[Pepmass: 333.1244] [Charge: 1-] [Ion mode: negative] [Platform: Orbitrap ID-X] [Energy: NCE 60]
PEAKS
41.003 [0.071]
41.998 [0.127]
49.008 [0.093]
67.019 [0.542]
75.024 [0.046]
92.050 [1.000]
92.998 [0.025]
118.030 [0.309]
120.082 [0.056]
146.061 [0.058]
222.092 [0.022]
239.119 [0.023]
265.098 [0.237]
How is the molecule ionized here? [M-H]-. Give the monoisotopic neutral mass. 334.1317. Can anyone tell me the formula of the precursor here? C20H17N2O3-. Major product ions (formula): 118.030 C7H4NO-; 92.050 C6H6N-; 67.019 C4H3O-. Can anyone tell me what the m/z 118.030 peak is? C7H4NO-. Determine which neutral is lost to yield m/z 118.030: C13H13NO2. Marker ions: 41.998 = cyanate. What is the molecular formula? C20H18N2O3. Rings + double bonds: 13. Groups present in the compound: amide, benzene ring, furan. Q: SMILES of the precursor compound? Cc1cc(C)cc(NC(=O)c2ccc(NC(=O)c3ccco3)cc2)c1.
